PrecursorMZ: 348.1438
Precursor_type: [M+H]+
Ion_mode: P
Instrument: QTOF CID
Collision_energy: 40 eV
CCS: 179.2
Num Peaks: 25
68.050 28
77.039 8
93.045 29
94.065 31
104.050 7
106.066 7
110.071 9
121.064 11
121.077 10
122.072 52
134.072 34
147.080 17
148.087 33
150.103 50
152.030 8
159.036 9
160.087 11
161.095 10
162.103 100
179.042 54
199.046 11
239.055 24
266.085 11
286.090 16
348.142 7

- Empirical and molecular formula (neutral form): C17H16F3N5
- Structure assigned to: 3-{[(4,5-dicyclopropyl-4H-1,2,4-triazol-3-yl)methyl]amino}-4-(trifluoromethyl)benzonitrile
- Elucidated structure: N#Cc1ccc(C(F)(F)F)c(NCc2nnc(C3CC3)n2C2CC2)c1
